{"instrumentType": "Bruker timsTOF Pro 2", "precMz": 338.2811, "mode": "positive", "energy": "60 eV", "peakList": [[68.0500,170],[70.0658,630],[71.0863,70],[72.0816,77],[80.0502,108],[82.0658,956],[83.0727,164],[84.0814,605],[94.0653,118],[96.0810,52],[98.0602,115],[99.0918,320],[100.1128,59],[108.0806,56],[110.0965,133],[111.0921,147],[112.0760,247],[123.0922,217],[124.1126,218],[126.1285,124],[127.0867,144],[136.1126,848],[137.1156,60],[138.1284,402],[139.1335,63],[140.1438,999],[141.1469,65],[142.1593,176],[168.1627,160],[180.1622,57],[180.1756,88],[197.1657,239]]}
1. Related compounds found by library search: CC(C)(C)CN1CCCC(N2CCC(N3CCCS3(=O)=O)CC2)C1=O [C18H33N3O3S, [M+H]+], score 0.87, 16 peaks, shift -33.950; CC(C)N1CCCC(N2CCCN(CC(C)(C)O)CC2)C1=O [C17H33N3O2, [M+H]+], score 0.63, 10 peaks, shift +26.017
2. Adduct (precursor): [M+H]+
3. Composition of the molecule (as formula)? C19H35N3O2
4. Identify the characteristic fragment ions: 84.0814 = tetrahydropyridinium (piperidine type)
5. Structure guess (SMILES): CC(C)(C)CN1CCCC(N2CCC(N3CCOCC3)CC2)C1=O
6. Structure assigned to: 1'-(2,2-dimethylpropyl)-4-(morpholin-4-yl)-[1,3'-bipiperidin]-2'-one
